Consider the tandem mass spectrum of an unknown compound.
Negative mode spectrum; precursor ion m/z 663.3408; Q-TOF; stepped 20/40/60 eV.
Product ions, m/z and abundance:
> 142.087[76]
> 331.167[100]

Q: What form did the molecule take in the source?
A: [2M-H]-
Q: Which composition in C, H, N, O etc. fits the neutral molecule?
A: C18H24N2O4
Q: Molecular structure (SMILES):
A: O=C(O)CC1CCCN(C(=O)NCc2cccc3c2CCOC3)C1
